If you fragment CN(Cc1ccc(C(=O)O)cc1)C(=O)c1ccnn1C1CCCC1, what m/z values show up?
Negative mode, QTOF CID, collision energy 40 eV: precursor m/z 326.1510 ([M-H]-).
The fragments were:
67.030	30	C3H3N2-
108.082	6	C7H10N-
124.052	33	C5H6N3O-
135.093	55	C8H11N2-
192.115	100	C10H14N3O-
267.138	4
Collision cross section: 188.4
